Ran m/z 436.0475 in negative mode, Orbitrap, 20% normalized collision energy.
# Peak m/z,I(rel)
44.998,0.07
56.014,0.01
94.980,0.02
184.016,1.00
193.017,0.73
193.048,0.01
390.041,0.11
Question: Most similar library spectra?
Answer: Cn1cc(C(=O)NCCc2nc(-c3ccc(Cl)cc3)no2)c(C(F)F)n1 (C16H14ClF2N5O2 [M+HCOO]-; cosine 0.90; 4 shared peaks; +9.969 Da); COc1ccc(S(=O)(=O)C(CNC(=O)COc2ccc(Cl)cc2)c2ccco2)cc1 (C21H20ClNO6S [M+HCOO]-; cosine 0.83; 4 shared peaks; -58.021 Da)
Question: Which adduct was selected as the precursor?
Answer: [M+HCOO]-
Question: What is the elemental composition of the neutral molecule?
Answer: C18H15Cl2N3O3
Question: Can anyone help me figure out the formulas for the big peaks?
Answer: 390.041 C18H14Cl2N3O3-, 193.017 C9H6ClN2O-, 184.016 C8H7ClNO2-
Question: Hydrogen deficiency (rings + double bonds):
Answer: 12
Question: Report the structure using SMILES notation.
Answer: COc1cc(C(=O)NCCc2nc(-c3cccc(Cl)c3)no2)ccc1Cl
Question: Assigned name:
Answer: 4-chloro-N-{2-[3-(3-chlorophenyl)-1,2,4-oxadiazol-5-yl]ethyl}-3-methoxybenzamide
